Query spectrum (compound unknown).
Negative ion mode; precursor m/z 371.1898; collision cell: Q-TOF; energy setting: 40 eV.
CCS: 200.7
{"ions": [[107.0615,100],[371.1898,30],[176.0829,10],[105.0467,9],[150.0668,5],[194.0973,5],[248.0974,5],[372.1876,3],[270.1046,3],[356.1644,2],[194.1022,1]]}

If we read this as [M-H]-, the neutral should be 371.1898 + 1.0073 = 372.1971 Da.
63 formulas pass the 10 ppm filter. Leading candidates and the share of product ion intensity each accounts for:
C21H29N2O2P +1.1 ppm, 97%
C20H25FN4O2 +2.5 ppm, 97%
C12H24N10O4 -3.0 ppm, 98%
C23H24N4O +5.5 ppm, 97%
C13H22F2N10O +6.6 ppm, 98%
Coverage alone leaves C20H25FN4O2 and C12H24N10O4 tied. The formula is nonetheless C20H25FN4O2 (+2.5 ppm, RDBE 10).
Can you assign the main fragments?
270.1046 C15H13FN3O-, loss of C5H11NO
248.0974 C13H13FN2O2-, loss of C7H11N2
176.0829 C9H10N3O-, loss of C11H14FNO
150.0668 C7H8N3O-, loss of C13H16FNO
107.0615 C6H7N2-, loss of C14H17FN2O2
Product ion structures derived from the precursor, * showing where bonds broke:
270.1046 *c1ccc(F)cc1C(C)NC(=O)c1n[nH]c2c1CCC2
248.0974 *C(=O)NC(*)c1cc(F)ccc1N1CCC(O)CC1
176.0829 *C(C)NC(=O)c1n[nH]c2c1CCC2
150.0668 *NC(=O)c1n[nH]c2c1CCC2
The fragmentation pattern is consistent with CC(NC(=O)c1n[nH]c2c1CCC2)c1cc(F)ccc1N1CCC(O)CC1, formula C20H25FN4O2.
